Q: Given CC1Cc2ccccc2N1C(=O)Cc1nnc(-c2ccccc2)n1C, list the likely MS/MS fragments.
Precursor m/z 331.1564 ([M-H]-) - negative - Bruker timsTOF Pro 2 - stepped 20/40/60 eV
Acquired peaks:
strong (>30%): 198.068 [C11H8N3O-] 170.073 [C10H8N3-]
medium (5-30%): 116.050 [C8H6N-]
